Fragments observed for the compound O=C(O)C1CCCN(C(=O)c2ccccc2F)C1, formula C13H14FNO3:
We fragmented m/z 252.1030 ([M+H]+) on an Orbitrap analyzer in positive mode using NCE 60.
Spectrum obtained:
113.0394 11
123.0238 100
